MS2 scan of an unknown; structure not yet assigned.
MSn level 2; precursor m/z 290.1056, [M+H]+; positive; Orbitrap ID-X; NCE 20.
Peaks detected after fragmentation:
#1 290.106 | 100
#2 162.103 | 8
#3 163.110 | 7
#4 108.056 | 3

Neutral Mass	289.0982
Precursor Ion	C15H17ClN3O+
Fragments	163.110 C9H13N3+; 162.103 C9H12N3+
Formula	C15H16ClN3O
Groups	benzene ring, piperidine, aryl chloride
Smiles	Clc1ccccc1OC1CCN(c2cnccn2)CC1
